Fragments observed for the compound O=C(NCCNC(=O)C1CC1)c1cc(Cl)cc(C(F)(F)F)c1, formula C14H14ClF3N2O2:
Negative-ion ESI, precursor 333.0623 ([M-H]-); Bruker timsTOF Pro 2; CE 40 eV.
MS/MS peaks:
peaks <- data.frame(MZ = c(60.9849, 84.0456, 178.0392, 178.9896, 206.9717),
  rel_int = c(4, 22, 4, 100, 7),
  label = c(NA, "C4H6NO-", NA, NA, NA))
